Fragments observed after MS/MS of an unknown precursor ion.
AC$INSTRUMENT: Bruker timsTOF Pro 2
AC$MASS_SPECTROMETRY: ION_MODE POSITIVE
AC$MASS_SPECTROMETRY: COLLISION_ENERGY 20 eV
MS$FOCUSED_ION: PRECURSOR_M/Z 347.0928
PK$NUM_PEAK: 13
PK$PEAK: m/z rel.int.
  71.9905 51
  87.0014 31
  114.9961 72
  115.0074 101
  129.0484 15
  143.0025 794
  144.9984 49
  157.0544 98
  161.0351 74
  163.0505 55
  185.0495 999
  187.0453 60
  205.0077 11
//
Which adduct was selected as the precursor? [M+H]+
Formula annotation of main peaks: 161.0351 C8H5N2O2+, 157.0544 C5H9N4S+, 115.0074 C2H3N4S+
Best-fit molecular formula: C14H14N6O3S
Which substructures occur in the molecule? thioether; benzene ring
Library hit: 5-({[3-(1,3-dioxaindan-5-yl)-1,2,4-oxadiazol-5-yl]methyl}sulfanyl)-1-(propan-2-yl)-1H-1,2,3,4-tetrazole
Which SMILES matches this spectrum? CC(C)n1nnnc1SCc1nc(-c2ccc3c(c2)OCO3)no1
